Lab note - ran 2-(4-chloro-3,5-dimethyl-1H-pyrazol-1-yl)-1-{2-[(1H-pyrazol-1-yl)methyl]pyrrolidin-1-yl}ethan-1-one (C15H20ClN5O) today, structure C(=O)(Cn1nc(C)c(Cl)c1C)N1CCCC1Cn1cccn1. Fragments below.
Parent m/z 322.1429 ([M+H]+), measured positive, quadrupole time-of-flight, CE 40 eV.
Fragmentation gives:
mz,intensity,formula
81.045,2,C4H5N2+
82.065,3,C5H8N+
84.081,75,C5H10N+
96.081,4,C6H10N+
112.076,45,C6H10NO+
116.027,4,
143.038,100,C6H8ClN2+
152.118,8,C8H14N3+
171.033,14,C7H8ClN2O+
192.114,7,C10H14N3O+
254.105,6,C12H17ClN3O+
CCS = 167.9
